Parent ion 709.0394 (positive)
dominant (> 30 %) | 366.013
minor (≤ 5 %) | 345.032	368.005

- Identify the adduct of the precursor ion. [2M+Na]+
- Calc. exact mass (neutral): 343.0249
- Candidate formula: C16H10FN3OS2
- Instrument: Bruker timsTOF Pro 2
- CE: 40 eV
- Collision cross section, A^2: 249.1
